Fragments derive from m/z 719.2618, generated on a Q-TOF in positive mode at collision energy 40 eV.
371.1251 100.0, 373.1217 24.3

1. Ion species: [2M+Na]+
2. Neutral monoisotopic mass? 348.1353
3. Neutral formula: C17H21ClN4O2
